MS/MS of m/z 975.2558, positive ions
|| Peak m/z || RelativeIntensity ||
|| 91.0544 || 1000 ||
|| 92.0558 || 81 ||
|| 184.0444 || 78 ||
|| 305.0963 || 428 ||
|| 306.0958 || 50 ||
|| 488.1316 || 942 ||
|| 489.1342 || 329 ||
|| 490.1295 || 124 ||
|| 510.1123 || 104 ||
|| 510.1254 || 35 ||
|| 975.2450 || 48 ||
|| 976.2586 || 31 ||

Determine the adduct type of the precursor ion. [2M+H]+. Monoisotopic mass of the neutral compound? 487.1236. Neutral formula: C23H25N3O5S2. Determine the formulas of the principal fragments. 91.0544 C7H7+. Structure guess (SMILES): Cc1ccc(S(=O)(=O)NCc2ccccc2)cc1C(=O)NC(C)c1ccc(S(N)(=O)=O)cc1. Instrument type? Bruker timsTOF Pro 2. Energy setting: 20/40/60 eV combined. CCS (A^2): 285.4.
